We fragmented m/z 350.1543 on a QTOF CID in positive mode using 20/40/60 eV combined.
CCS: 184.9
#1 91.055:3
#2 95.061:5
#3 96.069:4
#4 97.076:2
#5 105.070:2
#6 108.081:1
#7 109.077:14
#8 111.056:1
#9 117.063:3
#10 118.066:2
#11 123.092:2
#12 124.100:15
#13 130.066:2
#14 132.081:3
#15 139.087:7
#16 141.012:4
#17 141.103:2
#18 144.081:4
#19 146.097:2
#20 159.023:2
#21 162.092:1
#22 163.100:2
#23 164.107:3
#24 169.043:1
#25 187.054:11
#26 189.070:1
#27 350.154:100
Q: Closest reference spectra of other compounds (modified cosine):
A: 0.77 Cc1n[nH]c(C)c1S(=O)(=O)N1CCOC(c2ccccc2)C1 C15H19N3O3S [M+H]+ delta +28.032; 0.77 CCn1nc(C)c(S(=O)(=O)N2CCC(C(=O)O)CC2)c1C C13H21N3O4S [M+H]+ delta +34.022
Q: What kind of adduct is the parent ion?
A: [M+H]+
Q: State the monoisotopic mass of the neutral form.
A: 349.1460
Q: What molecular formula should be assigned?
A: C17H23N3O3S
Q: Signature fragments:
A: 91.055 = benzyl/tropylium
Q: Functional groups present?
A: sulfonamide; benzene ring; morpholine; pyrazole
Q: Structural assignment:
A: O=S(=O)(c1c(C)nn(CC)c1C)N1CCOC(c2ccccc2)C1
Q: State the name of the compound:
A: 4-[(1-ethyl-3,5-dimethyl-1H-pyrazol-4-yl)sulfonyl]-2-phenylmorpholine
